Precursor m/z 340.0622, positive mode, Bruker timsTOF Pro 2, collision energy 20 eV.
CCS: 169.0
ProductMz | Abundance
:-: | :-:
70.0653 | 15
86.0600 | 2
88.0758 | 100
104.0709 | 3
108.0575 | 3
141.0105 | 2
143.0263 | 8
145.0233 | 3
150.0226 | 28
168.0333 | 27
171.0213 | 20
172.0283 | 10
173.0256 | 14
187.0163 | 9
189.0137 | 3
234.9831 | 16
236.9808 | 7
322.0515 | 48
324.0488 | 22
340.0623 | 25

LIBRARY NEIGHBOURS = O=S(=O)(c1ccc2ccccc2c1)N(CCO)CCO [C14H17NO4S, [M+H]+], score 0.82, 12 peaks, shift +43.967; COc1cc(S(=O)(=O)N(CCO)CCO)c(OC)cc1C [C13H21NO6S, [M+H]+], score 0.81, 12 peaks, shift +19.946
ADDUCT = [M+H]+
CANDIDATE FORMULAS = C9H19ClFNO7S (-1.6 ppm), C12H18ClNO6S (+1.7 ppm), C14H9N7O2S (+3.2 ppm), C8H12Cl2FN9O (+6.9 ppm); 104 CHNOPSFCl formulas within 10 ppm
FORMULA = C12H18ClNO6S
FRAGMENTS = 322.0515 C12H17ClNO5S+, 234.9831 C8H8ClO4S+, 173.0256 C7H9O3S+, 171.0213 C8H8ClO2+, 168.0333 C4H10NO4S+, 150.0226 C4H8NO3S+, 88.0758 C4H10NO+, 70.0653 C4H8N+
SMILES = COc1cc(S(=O)(=O)N(CCO)CCO)c(OC)cc1Cl
NAME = 4-chloro-N,N-bis(2-hydroxyethyl)-2,5-dimethoxybenzene-1-sulfonamide
